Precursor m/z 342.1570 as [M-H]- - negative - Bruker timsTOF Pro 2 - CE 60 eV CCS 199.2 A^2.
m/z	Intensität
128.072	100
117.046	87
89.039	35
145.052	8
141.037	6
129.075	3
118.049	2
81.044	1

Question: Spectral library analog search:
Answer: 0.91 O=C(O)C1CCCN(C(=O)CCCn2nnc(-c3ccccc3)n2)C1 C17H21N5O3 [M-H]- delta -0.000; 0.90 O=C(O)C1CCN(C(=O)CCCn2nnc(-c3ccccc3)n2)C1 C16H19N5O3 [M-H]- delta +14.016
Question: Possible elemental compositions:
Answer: C17H21N5O3 (-0.5 ppm), C11H22N9O2P (+2.5 ppm), C10H27ClN7O2P (-2.8 ppm); 41 CHNOPSFCl formulas within 10 ppm
Question: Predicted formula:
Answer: C17H21N5O3
Question: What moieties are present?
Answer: carboxylic acid; amide; benzene ring; pyrrolidine
Question: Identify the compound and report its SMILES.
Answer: CC1(C(=O)O)CCN(C(=O)CCCn2nnc(-c3ccccc3)n2)C1
